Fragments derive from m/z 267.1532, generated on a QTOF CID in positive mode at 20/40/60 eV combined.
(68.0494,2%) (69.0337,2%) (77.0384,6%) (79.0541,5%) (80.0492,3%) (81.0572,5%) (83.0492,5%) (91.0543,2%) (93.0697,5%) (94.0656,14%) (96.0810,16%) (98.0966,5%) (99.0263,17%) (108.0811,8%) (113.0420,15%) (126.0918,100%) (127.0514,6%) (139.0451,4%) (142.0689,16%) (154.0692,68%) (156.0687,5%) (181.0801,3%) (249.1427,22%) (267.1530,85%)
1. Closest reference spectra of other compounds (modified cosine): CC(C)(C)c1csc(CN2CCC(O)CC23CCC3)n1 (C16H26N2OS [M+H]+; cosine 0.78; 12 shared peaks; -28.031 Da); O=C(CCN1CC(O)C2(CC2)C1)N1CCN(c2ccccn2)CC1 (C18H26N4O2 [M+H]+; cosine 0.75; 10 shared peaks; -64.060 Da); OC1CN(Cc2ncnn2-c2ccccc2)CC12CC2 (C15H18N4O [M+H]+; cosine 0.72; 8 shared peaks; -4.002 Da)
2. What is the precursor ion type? [M+H]+
3. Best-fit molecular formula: C14H22N2OS
4. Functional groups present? alcohol, tertiary amine, thiazole
5. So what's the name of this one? 1-[(4-tert-butyl-1,3-thiazol-2-yl)methyl]-3-cyclopropylazetidin-3-ol
6. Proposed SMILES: CC(C)(C)c1csc(CN2CC(O)(C3CC3)C2)n1
